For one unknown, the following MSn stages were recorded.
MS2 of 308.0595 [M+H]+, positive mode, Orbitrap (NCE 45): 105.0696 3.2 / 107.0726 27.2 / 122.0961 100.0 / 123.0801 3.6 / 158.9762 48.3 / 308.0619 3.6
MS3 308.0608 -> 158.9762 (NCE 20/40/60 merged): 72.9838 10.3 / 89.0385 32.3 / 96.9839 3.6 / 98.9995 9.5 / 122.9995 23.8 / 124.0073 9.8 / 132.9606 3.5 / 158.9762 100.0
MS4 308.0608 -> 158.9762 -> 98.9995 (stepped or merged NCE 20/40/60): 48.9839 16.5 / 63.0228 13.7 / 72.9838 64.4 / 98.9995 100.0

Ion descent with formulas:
C16H16Cl2NO+ -(C9H11NO)-> C7H5Cl2+ -(C2HCl)-> C5H4Cl+
Elemental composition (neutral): C16H15Cl2NO
Report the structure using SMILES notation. Clc1cccc(Cl)c1CC(=O)Nc1cc(C)ccc1C
